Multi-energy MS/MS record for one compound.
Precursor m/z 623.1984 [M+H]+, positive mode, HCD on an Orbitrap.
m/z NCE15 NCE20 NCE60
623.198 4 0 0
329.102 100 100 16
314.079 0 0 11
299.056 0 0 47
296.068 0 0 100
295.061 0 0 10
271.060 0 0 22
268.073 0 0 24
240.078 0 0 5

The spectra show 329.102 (C18H17O6+) as the strongest signal at low energy, with 296.068 (C17H12O5+) taking its place at high energy.
1. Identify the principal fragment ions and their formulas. 329.102 C18H17O6+, 314.079 C17H14O6+, 296.068 C17H12O5+, 295.061 C17H11O5+, 268.073 C16H12O4+
2. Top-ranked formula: C29H34O15
3. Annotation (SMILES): COc1ccc(-c2coc3c(OC)c(OC)cc(OC4OC(CO)C(O)C(O)C4OC4OCC(O)C(O)C4O)c3c2=O)cc1
